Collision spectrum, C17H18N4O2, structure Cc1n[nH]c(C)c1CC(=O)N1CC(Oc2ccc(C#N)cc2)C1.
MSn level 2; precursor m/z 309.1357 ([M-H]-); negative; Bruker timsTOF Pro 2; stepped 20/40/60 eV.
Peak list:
118.030 (100) "C7H4NO-"
131.038 (5)
144.045 (5) "C9H6NO-"
152.083 (5) "C7H10N3O-"
156.045 (4) "C10H6NO-"
173.073 (29) "C10H9N2O-"
178.098 (5) "C9H12N3O-"
309.137 (43) "C17H17N4O2-"
